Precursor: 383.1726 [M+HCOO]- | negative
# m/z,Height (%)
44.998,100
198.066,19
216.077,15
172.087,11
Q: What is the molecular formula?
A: C19H22N4O2
Q: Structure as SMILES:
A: Cn1c(=O)c2ccnn2c2ccc(C(=O)NC3CCCCCC3)cc21
Q: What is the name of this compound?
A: N-CYCLOHEPTYL-5-METHYL-4-OXO-4H,5H-PYRAZOLO[1,5-A]QUINOXALINE-7-CARBOXAMIDE
Q: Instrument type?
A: Orbitrap ID-X
Q: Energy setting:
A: 60% (normalized)
